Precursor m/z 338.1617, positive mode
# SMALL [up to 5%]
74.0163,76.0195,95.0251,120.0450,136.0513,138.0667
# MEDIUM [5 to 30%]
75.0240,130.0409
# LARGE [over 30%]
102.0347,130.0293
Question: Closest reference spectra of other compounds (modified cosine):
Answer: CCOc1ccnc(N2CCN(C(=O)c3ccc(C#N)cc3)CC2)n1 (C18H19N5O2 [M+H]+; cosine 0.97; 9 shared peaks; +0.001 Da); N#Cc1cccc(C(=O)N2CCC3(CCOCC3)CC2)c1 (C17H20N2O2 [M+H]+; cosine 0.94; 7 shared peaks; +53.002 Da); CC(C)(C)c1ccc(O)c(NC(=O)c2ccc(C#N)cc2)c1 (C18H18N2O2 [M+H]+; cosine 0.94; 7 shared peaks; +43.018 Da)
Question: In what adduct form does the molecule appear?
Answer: [M+H]+
Question: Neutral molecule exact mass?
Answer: 337.1539
Question: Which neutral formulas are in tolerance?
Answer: C15H28FNO2S2 (-0.4 ppm), C12H25Cl2N7 (-1.3 ppm), C18H19N5O2 (+1.6 ppm), C17H23NO6 (+5.6 ppm), C9H22F3N5O5 (-8.5 ppm); 38 CHNOPSFCl formulas within 10 ppm
Question: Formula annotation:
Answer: C18H19N5O2
Question: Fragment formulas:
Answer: 130.0409 C7H4N3+; 130.0293 C8H4NO+; 120.0450 C7H6NO+; 102.0347 C7H4N+; 75.0240 C6H3+
Question: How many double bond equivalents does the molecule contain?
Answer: 12
Question: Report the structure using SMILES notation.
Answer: CCOc1ccnc(N2CCN(C(=O)c3cccc(C#N)c3)CC2)n1
Question: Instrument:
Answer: Bruker timsTOF Pro 2
Question: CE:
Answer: 60 eV
Question: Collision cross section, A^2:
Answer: 179.9
